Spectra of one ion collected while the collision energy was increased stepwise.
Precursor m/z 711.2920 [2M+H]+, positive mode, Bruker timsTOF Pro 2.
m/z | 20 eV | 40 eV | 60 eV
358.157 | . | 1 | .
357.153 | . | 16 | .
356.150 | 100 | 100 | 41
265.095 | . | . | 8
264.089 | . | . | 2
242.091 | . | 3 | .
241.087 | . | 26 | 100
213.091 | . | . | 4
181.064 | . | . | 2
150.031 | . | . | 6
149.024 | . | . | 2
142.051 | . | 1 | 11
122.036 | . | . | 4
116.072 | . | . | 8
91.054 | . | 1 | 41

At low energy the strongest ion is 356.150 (C20H22NO5+), but at high energy 241.087 (C15H13O3+) outgrows it.
- What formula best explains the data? C20H21NO5
- Best-matching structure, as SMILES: COc1cc(C(=O)N2CCC(C(=O)O)C2)ccc1OCc1ccccc1
